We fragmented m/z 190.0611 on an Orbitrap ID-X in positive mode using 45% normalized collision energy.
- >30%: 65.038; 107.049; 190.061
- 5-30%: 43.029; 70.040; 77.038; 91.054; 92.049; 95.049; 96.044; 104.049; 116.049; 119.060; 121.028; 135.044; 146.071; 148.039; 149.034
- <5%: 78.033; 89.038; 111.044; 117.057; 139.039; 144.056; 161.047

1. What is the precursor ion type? [M+H]+
2. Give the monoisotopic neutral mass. 189.0538
3. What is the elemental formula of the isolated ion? C9H8N3O2+
4. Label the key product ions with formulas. 146.071 C8H8N3+, 144.056 C8H6N3+, 121.028 C7H5O2+, 107.049 C7H7O+, 95.049 C6H7O+, 89.038 C7H5+, 77.038 C6H5+, 70.040 C2H4N3+
5. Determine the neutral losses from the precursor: CO2 (carbon dioxide) to 146.071, CH2O2 (formic acid (or H2O + CO)) to 144.056
6. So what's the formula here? C9H7N3O2
7. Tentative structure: O=C(O)c1ccc(-n2cnnc2)cc1
